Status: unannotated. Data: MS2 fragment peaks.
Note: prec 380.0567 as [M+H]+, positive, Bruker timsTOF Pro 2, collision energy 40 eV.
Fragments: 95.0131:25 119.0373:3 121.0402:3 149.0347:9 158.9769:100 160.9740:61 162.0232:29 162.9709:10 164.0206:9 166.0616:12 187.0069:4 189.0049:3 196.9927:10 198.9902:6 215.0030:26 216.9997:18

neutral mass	379.0490
precursor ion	C17H16Cl2N3O3+
fragments	215.0030 C10H9Cl2O+; 196.9927 C10H7Cl2+; 166.0616 C7H8N3O2+; 162.0232 C10H7Cl+; 158.9769 C7H5Cl2+
formula	C17H15Cl2N3O3
rdbe	11
groups	amide; benzene ring; furan; aryl chloride
smiles	O=C(CCCc1ccc(Cl)c(Cl)c1)NCc1noc(-c2ccco2)n1
